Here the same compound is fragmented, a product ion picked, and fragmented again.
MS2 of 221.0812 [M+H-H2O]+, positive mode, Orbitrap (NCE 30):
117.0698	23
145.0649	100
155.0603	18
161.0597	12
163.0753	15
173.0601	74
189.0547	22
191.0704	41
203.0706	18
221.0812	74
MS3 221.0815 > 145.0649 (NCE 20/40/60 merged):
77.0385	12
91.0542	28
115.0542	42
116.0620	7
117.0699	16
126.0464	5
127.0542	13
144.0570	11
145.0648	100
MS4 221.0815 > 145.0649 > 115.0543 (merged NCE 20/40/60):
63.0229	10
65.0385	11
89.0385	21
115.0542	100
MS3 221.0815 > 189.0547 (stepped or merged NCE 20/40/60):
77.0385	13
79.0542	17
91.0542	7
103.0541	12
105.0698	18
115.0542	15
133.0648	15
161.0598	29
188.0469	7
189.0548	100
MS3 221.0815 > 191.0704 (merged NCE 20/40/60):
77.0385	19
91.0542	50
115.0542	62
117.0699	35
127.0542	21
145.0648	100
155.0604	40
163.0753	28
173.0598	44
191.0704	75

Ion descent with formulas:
C12H13O4+ -(C2H4O3)-> C10H9O+ -(CH2O)-> C9H7+
C12H13O4+ -(CH4O)-> C11H9O3+
C12H13O4+ -(CH2O)-> C11H11O3+
Question: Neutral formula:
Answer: C12H14O5
Question: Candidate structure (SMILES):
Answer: COc1cc2c(c(O)c1CO)C(=O)CCC2O
